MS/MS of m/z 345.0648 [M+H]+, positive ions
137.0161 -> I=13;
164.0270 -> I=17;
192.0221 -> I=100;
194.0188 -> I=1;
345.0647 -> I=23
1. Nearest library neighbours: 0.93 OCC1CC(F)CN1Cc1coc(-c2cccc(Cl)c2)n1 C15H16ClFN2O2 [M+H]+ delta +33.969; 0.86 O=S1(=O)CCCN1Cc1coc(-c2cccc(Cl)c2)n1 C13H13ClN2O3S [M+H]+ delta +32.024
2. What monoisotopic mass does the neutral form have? 344.0564
3. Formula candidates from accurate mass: C17H13ClN2O4 (+3.3 ppm), C13H19Cl2FO5 (-5.3 ppm), C13H17ClF3O3P (+5.6 ppm), C14H23Cl2FS2 (-7.9 ppm), C12H15F3O6S (+9.8 ppm); 120 CHNOPSFCl formulas within 10 ppm
4. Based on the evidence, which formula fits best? C17H13ClN2O4
5. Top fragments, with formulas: 192.0221 C10H7ClNO+, 164.0270 C9H7ClN+
6. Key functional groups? ester, methoxy, benzene ring, pyridine, aryl chloride
7. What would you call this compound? methyl 1-{[2-(3-chlorophenyl)-1,3-oxazol-4-yl]methyl}-6-oxo-1,6-dihydropyridine-3-carboxylate
8. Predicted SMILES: COC(=O)c1ccc(=O)n(Cc2coc(-c3cccc(Cl)c3)n2)c1
9. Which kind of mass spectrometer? Bruker timsTOF Pro 2
10. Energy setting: 20 eV
11. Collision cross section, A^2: 180.5
